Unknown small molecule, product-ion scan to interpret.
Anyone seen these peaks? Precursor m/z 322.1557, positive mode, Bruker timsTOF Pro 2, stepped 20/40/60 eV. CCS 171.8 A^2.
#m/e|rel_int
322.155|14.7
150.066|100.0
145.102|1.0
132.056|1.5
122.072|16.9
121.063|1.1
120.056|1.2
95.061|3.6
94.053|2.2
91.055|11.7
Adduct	[M+H]+
Neutral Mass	321.1477
Precursor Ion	C19H20N3O2+
Fragments	150.066 C7H8N3O+, 122.072 C6H8N3+, 91.055 C7H7+
Diagnostic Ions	91.055 = benzyl/tropylium
Formula	C19H19N3O2
Rdbe	12
Groups	amide; lactam; benzene ring; pyridine
Smiles	O=C1CN(C(=O)CC2CC2Cc2ccccc2)c2ccncc2N1
Name	rac-1-{2-[(1R,2R)-2-benzylcyclopropyl]acetyl}-1H,2H,3H,4H-pyrido[3,4-b]pyrazin-3-one
